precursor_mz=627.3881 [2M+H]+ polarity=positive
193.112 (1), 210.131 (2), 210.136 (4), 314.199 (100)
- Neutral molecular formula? C17H23N5O
- Which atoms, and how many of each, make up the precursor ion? C34H47N10O2+
- Identify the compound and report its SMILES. O=C(CCN1CCn2c(C)nnc2C1)NC(C)c1ccccc1
- What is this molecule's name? 3-{3-methyl-5H,6H,7H,8H-[1,2,4]triazolo[4,3-a]pyrazin-7-yl}-N-(1-phenylethyl)propanamide
- Instrument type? Bruker timsTOF Pro 2
- Which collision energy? 40 eV
- CCS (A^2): 241.9
